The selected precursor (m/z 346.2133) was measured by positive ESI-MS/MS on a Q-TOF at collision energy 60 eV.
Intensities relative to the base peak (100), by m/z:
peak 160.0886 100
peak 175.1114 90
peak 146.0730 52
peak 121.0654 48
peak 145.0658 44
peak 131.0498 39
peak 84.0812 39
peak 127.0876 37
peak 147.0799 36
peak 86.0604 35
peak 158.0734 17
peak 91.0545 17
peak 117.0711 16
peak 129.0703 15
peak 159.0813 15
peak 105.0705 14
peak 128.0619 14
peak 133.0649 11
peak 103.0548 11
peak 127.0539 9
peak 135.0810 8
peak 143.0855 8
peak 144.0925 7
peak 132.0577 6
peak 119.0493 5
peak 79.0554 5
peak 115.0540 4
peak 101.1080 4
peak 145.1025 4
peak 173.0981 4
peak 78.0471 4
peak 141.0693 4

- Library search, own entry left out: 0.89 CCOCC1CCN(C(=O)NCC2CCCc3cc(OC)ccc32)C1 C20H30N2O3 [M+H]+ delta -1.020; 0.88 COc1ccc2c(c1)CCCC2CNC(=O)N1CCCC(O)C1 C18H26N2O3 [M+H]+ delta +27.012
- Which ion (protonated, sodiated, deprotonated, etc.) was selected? [M+H]+
- Calc. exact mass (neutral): 345.2052
- Which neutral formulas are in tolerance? C19H27N3O3 (+2.3 ppm), C13H29F2N3O5 (-4.4 ppm), C19H27F4N (-5.6 ppm), C14H25F2N7O (-8.2 ppm), C24H27NO (-9.4 ppm); 26 CHNOPSFCl formulas within 10 ppm
- Composition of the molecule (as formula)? C19H27N3O3
- Any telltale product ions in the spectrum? 91.0545 = benzyl/tropylium
- Compound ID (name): N-[(6-methoxy-1,2,3,4-tetrahydronaphthalen-1-yl)methyl]-2-methyl-3-oxo-1,4-diazepane-1-carboxamide
- Assigned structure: COc1ccc2c(c1)CCCC2CNC(=O)N1CCCNC(=O)C1C
